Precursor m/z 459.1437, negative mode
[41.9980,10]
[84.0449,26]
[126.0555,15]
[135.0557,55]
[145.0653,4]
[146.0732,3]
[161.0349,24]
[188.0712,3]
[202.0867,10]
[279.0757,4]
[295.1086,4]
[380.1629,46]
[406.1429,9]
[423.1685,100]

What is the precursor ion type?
[M+Cl]-
What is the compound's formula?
C22H24N4O5
Fragment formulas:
423.1685 C22H23N4O5-; 380.1629 C21H22N3O4-; 202.0867 C12H12NO2-; 161.0349 C8H5N2O2-; 135.0557 C7H7N2O-; 126.0555 C6H8NO2-; 84.0449 C4H6NO-; 41.9980 CNO-
Which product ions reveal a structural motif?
41.9980 = cyanate
Which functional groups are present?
amide, lactam, imide, methoxy, urea, benzene ring
Connectivity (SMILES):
C1(c2ccc(OC)cc2)C(C(=O)Nc2cccc(C(=O)NC(N)=O)c2)CCC(=O)N1C
MS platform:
Orbitrap ID-X
CE:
NCE 15/20/60 merged
